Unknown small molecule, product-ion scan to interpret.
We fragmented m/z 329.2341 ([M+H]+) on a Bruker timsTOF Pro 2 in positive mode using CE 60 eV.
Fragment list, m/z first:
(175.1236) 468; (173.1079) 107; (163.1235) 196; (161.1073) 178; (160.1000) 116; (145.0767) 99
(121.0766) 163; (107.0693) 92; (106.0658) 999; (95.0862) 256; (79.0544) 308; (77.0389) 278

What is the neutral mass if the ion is [M+H]+? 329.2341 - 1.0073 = 328.2268 Da.
Formula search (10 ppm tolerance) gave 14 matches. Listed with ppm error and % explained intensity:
C19H28N4O +1.6 ppm, 97%
C16H29FN4O2 -1.9 ppm, 70%
C12H25FN10 +6.3 ppm, 91%
Fragment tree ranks C19H28N4O first (+1.6 ppm, RDBE 8).
Interpretation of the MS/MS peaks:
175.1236 C11H15N2+, loss of C8H14N2O
163.1235 C10H15N2+, loss of C9H14N2O
161.1073 C10H13N2+, loss of C9H16N2O
106.0658 C7H8N+, loss of C12H21N3O
95.0862 C7H11+, loss of C12H18N4O
79.0544 C6H7+, loss of C13H22N4O
77.0389 C6H5+, loss of C13H24N4O
The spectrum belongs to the C19H28N4O compound Cc1ccc(CNC(=O)N2CC3CCCC3C2)c(N2CCCC2)n1.
